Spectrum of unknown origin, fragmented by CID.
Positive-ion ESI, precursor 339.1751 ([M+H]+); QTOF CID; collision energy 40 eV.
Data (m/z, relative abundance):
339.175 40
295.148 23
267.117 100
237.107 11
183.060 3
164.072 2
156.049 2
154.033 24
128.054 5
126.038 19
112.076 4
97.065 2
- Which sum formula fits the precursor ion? C17H27N2O3S+
- Which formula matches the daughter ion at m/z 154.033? C7H8NOS+
- Neutral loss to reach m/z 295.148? C2H4O
- Which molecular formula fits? C17H26N2O3S
- From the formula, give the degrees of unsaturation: 6
- Groups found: amide, alcohol, piperidine, thiazole
- Compound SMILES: CCCc1ncc(C(=O)N2CCC3(CC2)C(O)CC3OCC)s1
